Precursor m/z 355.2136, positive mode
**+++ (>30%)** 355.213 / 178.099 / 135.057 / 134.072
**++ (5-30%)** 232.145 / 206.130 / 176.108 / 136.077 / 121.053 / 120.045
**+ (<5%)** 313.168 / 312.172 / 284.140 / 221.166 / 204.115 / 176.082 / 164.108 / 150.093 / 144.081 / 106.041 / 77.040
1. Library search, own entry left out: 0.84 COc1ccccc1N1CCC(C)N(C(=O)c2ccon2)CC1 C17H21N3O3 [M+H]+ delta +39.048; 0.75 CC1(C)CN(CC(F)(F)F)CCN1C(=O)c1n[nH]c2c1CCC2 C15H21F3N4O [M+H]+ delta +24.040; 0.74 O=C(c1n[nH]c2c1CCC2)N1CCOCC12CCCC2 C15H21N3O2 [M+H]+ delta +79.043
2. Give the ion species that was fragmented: [M+H]+
3. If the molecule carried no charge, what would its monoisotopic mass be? 354.2056
4. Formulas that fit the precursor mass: C20H26N4O2 (+2.1 ppm), C14H28F2N4O4 (-4.3 ppm), C12H31ClN8S (-5.0 ppm), C13H31FN6S2 (+7.8 ppm), C18H25F3N4 (+9.0 ppm); 39 CHNOPSFCl formulas within 10 ppm
5. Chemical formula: C20H26N4O2
6. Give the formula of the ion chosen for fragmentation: C20H27N4O2+
7. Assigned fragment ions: 232.145 C13H18N3O+; 206.130 C11H16N3O+; 178.099 C9H12N3O+; 176.108 C11H14NO+; 136.077 C8H10NO+; 135.057 C7H7N2O+; 134.072 C7H8N3+; 120.045 C7H6NO+
8. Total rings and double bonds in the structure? 10
9. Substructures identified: amide; methoxy; aniline nitrogen; benzene ring; pyrazole
10. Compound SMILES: COc1ccccc1N1CCC(C)N(C(=O)c2n[nH]c3c2CCC3)CC1
11. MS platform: Bruker timsTOF Pro 2
12. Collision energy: stepped 20/40/60 eV
13. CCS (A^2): 183.3
